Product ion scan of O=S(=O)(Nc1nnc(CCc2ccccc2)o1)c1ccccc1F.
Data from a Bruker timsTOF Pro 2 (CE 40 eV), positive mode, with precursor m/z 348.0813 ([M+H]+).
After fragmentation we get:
>30%: [95.030 [C6H4F+] 158.992 [C6H4FO2S+]]
5-30%: [91.055 [C7H7+] 103.055 111.025 123.036 130.066 173.072]
CCS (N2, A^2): 172.7
